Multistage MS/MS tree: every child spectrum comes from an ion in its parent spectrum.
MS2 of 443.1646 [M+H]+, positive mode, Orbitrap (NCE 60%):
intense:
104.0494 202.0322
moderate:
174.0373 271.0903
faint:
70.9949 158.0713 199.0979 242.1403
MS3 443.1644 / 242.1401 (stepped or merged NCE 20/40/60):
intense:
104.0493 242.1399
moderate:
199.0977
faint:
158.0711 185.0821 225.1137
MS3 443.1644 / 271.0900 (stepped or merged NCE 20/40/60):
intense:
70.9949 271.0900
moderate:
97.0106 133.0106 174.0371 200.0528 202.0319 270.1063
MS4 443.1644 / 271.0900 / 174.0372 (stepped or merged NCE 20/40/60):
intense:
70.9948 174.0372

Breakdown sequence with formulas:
C24H23N6OS+, minus C11H7NOS gives C13H16N5+
C24H23N6OS+, minus C9H8N4 gives C15H15N2OS+, minus C5H7NO gives C10H8NS+
1. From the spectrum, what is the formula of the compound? C24H22N6OS
2. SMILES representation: Cc1nc(-c2ccccc2)sc1C(=O)N1CCN(c2ccc(-c3ccncc3)nn2)CC1
